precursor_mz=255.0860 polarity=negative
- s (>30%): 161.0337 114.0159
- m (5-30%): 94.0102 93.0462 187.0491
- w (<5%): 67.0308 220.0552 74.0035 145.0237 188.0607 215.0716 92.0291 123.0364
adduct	[M-H]-
formula	C11H11F3N4
fragments	220.0552 C10H6F2N4-; 187.0491 C8H6F3N2-; 161.0337 C6H4F3N2-; 93.0462 C5H5N2-; 67.0308 C3H3N2-
smiles	CC(Nc1ccc(C(F)(F)F)cn1)c1cn[nH]c1
instrument	Bruker timsTOF Pro 2
collision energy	40 eV
ccs	152.9
